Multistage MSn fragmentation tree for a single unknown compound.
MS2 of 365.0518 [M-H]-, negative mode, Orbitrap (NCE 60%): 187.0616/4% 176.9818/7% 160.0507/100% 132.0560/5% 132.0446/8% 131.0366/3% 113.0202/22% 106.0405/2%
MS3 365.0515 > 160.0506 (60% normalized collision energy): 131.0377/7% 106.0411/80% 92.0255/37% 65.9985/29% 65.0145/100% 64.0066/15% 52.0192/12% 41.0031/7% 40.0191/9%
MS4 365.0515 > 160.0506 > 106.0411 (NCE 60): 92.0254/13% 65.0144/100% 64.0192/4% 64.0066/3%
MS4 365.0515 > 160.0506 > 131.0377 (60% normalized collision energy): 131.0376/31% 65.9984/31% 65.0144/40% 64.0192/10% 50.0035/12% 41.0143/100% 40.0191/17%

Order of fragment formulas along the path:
C15H11F2N4O3S- -(C7H5F2NO2S)-> C8H6N3O- -(C3H2O)-> C5H4N3-
C15H11F2N4O3S- -(C7H5F2NO2S)-> C8H6N3O- -(HN2)-> C8H5NO-
1. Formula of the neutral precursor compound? C15H12F2N4O3S
2. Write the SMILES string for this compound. O=c1c2c(nc3cc[nH]n13)CCN(S(=O)(=O)c1cc(F)cc(F)c1)C2
